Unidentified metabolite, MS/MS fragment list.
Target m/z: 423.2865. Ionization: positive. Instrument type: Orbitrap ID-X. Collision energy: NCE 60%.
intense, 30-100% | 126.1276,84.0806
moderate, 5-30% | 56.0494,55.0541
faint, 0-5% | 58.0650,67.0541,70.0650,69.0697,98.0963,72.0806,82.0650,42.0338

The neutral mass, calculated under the [M+H]+ assumption, is 423.2865 - 1.0073 = 422.2792 Da.
How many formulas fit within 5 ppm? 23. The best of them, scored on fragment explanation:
C24H34N6O -0.4 ppm, 100%
C24H42N2S2 +0.7 ppm, 100%
C19H34F4N6 +2.6 ppm, 100%
No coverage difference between C24H34N6O and C24H42N2S2 was observed; formula = C24H34N6O (-0.4 ppm, RDBE 11).
Top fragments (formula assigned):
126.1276 C8H16N+, loss of C16H19N5O
84.0806 C5H10N+, loss of C19H25N5O; tetrahydropyridinium (piperidine type)
58.0650 C3H8N+, loss of C21H27N5O
56.0494 C3H6N+, loss of C21H29N5O
55.0541 C4H7+, loss of C20H28N6O
Likely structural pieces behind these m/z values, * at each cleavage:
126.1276 *C1CCN(C(C)C)CC1
58.0650 *N(*)C(C)C
56.0494 *N(*)C(C)C
Formula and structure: C24H34N6O; C1CN(C(C)C)CCC1N1CCCN(c2cccc(C(=O)Nc3ccncc3)n2)CC1
